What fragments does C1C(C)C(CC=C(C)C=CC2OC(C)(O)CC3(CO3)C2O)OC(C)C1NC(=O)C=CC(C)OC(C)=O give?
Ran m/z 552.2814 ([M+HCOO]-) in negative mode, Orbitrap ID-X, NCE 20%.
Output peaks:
strong (>30%): 99.0445 [C5H7O2-] 111.0445 [C6H7O2-]
medium (5-30%): 44.9977 [CHO2-] 59.0132 [C2H3O2-] 81.0340 [C5H5O-] 129.0550 [C6H9O3-] 316.1906 [C19H26NO3-]
weak (<5%): 71.0132 [C3H3O2-] 89.0238 376.2123 [C21H30NO5-]
